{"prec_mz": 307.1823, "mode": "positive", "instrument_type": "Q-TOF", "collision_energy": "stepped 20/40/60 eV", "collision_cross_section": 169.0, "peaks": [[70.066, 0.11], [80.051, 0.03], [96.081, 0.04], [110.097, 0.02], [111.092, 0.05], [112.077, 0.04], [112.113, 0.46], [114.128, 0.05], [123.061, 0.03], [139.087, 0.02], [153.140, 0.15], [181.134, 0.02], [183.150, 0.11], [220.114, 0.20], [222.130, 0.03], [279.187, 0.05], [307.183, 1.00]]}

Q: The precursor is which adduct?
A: [M+H]+
Q: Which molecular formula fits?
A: C17H23FN2O2
Q: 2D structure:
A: CC(C)N1CCCC(N2CCOc3cccc(F)c3C2)C1=O
